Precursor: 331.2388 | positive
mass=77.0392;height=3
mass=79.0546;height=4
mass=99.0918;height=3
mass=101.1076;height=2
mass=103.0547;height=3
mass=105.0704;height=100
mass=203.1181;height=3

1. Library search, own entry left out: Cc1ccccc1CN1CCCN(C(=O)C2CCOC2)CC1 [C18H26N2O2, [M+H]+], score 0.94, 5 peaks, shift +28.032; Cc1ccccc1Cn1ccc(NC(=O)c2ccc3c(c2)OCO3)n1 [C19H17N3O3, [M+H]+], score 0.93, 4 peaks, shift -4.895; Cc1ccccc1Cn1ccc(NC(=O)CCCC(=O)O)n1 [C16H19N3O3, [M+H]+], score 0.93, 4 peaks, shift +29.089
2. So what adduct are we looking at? [M+H]+
3. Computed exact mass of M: 330.2307
4. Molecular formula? C20H30N2O2
5. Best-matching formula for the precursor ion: C20H31N2O2+
6. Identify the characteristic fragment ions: 77.0392 = phenyl
7. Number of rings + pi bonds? 7
8. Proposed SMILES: c1cccc(C)c1CN1CCCN(C(=O)CC(C)(O)C2CC2)CC1
9. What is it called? 3-cyclopropyl-3-hydroxy-1-{4-[(2-methylphenyl)methyl]-1,4-diazepan-1-yl}butan-1-one
10. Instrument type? Bruker timsTOF Pro 2
11. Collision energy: 40 eV
12. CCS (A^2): 174.5
